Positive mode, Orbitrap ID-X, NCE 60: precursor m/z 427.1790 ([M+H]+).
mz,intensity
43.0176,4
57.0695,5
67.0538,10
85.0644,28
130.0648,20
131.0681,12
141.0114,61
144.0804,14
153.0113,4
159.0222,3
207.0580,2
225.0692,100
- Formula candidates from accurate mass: C10H26F3N8O5P (+0.3 ppm), C19H32F2O4S2 (+1.7 ppm), C22H26N4O3S (-2.0 ppm), C15H26N10OS2 (-3.6 ppm); 85 CHNOPSFCl formulas within 5 ppm
- Neutral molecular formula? C22H26N4O3S
- To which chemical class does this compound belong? Indoles and derivatives / Indoles
- Can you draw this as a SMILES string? CC(=O)N(CC1CCCO1)c1nc(C)c(C(=O)NCCc2c[nH]c3ccccc23)s1
